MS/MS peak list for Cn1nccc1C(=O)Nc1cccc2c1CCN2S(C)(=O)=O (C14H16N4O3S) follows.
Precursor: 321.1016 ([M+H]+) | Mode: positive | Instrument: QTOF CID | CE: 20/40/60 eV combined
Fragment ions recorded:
strong (>30%): 321.102 [C14H17N4O3S+] 242.116 [C13H14N4O+] 132.069 [C8H8N2+]
medium (5-30%): 241.109 [C13H13N4O+] 213.113 [C12H13N4+] 199.099 [C11H11N4+] 183.080 157.078 156.068 155.061 133.077 [C8H9N2+] 129.058 [C9H7N+] 109.041 [C5H5N2O+] 106.066 [C7H8N+] 83.061 [C4H7N2+] 81.046 [C4H5N2+]
CCS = 165.4
